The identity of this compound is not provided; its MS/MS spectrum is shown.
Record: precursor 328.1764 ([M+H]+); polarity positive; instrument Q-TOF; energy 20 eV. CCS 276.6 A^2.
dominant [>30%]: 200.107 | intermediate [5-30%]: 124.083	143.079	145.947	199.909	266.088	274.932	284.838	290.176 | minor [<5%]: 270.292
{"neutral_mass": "327.1695", "precursor_ion": "C17H22N5O2+", "fragments": "200.107 C13H14NO+", "formula": "C17H21N5O2", "rdbe": "10", "groups": "amide, methoxy, benzene ring, indole", "smiles": "COCc1n[nH]c(NC(=O)c2cn(CC(C)C)c3ccccc23)n1"}
